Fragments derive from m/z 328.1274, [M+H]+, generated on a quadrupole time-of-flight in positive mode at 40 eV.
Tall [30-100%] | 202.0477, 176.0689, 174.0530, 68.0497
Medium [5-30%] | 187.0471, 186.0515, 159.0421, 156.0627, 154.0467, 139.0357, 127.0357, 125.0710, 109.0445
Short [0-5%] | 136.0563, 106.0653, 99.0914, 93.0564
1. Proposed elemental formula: C15H16F3N3O2
2. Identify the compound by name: N-(1-cyanopropan-2-yl)-N-methyl-N'-[3-(2,2,2-trifluoroethyl)phenyl]ethanediamide
3. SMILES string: CC(CC#N)N(C)C(=O)C(=O)Nc1cccc(CC(F)(F)F)c1
